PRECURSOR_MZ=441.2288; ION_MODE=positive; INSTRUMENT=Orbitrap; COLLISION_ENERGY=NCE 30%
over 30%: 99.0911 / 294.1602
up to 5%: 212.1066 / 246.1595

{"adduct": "[M+H]+", "formula": "C27H28N4O2", "fragments": "294.1602 C18H20N3O+, 99.0911 C5H11N2+", "groups": "tertiary amine; urea; benzene ring; piperazine", "name": "4-[(5-phenyl-1,3-benzoxazol-2-yl)methyl]-N-(2-phenylethyl)piperazine-1-carboxamide", "smiles": "O=C(NCCc1ccccc1)N1CCN(Cc2nc3cc(-c4ccccc4)ccc3o2)CC1"}
